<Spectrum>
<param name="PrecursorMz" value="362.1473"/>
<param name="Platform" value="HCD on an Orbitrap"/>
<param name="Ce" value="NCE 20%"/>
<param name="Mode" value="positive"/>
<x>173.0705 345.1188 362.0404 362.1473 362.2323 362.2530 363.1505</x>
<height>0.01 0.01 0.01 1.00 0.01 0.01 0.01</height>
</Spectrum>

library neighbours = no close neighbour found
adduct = [M+H]+
formula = C19H18F3N3O
